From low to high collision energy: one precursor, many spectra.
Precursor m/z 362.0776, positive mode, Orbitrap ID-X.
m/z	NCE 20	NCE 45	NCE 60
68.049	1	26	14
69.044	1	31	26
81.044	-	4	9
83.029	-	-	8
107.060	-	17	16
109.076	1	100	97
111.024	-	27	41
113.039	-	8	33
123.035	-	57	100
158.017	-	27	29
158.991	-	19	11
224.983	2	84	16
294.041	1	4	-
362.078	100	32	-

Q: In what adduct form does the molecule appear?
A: [M+H]+
Q: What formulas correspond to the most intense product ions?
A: 224.983 C7H4F3O3S+, 109.076 C6H9N2+, 107.060 C6H7N2+, 69.044 C3H5N2+, 68.049 C4H6N+
Q: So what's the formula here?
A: C14H14F3N3O3S
Q: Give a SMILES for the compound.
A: O=S(=O)(c1ccccc1OC(F)(F)F)N1CC(Cn2ccnc2)C1
